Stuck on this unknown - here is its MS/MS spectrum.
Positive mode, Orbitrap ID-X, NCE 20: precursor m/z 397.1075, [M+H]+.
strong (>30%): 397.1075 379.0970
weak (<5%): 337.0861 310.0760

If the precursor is [M+H]+, then M = 397.1075 - 1.0073 = 396.1002 Da.
Mass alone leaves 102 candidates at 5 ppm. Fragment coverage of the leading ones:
C18H16N6O3S -0.6 ppm, 100%
C12H15F3N6O6 -0.7 ppm, 100%
C20H17ClN4O3 +3.3 ppm, 100%
C18H16N6O3S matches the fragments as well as C20H17ClN4O3; still, the formula is C20H17ClN4O3 (+3.3 ppm, RDBE 14).
Peak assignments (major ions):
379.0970 C20H16ClN4O2+, loss of water (H2O)
337.0861 C18H14ClN4O+, loss of acetic acid (C2H4O2)
Substructure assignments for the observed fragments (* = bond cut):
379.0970 *C(=O)CC1N=C(c2ccc(Cl)cc2)c2cc(OC)ccc2-n2c(C)nnc21
337.0861 *C1N=C(c2ccc(Cl)cc2)c2cc(OC)ccc2-n2c(C)nnc21
Verdict: I-BET762 carboxylic acid, formula C20H17ClN4O3, SMILES COc1ccc2c(c1)C(c1ccc(Cl)cc1)=NC(CC(=O)O)c1nnc(C)n1-2.
